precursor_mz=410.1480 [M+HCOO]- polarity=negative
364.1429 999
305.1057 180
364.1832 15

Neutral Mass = 365.1506
Formula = C18H24ClN3O3
Fragments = 364.1429 C18H23ClN3O3-, 305.1057 C16H18ClN2O2-
Groups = amide, benzene ring, aryl chloride
Smiles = CNC(=O)C1(NC(=O)CC(NC(C)=O)c2ccc(Cl)cc2)CCCC1
Instrument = Orbitrap ID-X
Collision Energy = NCE 15
